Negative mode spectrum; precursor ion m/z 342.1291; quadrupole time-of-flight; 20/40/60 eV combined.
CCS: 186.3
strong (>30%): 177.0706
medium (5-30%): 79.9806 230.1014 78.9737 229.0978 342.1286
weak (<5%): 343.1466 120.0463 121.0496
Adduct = [M-H]-
Fragments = 177.0706 C6H13N2O2S-; 79.9806 H2NO2S-; 78.9737 HNO2S-
Formula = C15H22FN3O3S
Rdbe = 6
Smiles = NS(=O)(=O)CC1CCN(C(=O)NCCc2cccc(F)c2)CC1
